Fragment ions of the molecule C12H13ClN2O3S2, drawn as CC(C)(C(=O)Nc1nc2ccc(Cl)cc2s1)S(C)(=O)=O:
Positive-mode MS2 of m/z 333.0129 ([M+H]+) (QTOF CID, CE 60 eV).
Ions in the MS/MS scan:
intense	150.0250 [C7H6N2S+] 156.9748 183.9861 184.9934 [C7H6ClN2S+]
moderate	108.0029 122.0060 129.9647 142.9718 149.0174 [C7H5N2S+] 149.0296 151.0214 183.9989 225.0255 [C10H10ClN2S+]
CCS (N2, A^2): 172.2
